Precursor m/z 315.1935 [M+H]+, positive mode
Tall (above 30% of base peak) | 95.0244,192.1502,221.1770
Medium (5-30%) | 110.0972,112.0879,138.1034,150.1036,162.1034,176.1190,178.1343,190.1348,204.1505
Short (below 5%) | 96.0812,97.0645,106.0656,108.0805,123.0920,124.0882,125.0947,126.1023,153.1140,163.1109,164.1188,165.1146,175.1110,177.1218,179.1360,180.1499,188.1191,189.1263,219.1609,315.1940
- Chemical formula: C16H22N6O
- Give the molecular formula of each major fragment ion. 221.1770 C12H21N4+, 192.1502 C11H18N3+, 95.0244 C4H3N2O+
- Which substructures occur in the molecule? amide; pyrrolidine; pyrazole
- In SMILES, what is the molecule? CC(C)c1n[nH]c(C2CN(C(=O)c3cc[nH]n3)CC2C2CC2)n1
- Title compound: 5-[(3R,4R)-4-cyclopropyl-1-(1H-pyrazole-3-carbonyl)pyrrolidin-3-yl]-3-(propan-2-yl)-1H-1,2,4-triazole
- Instrument: Bruker timsTOF Pro 2
- Energy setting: 40 eV
- Collision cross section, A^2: 175.4
